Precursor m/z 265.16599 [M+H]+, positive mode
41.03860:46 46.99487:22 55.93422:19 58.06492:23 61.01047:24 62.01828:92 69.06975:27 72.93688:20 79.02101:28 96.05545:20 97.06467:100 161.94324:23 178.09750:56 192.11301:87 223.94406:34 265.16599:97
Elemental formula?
C13H20N4O2
Write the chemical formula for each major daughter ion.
192.11301 C10H14N3O+; 178.09750 C9H12N3O+; 97.06467 C6H9O+; 96.05545 C4H6N3+; 69.06975 C5H9+; 58.06492 C3H8N+; 41.03860 C3H5+
Substructures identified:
amide, pyrazole
Write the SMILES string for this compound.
CN(C)C(=O)Cn1cc(NC(=O)C2CC2(C)C)cn1
Which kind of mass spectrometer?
Orbitrap ID-X, MSn scans merged into one pseudo-MS2
Collision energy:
NCE 20/30/40/60 merged
